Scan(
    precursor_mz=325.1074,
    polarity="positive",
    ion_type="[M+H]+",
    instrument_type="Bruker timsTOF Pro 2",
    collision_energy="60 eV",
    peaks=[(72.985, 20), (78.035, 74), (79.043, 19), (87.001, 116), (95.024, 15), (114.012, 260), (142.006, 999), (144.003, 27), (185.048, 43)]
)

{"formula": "C14H17ClN4O3", "smiles": "CCOC(=O)c1cn(CCNC(=O)c2cc(Cl)cn2C)cn1"}
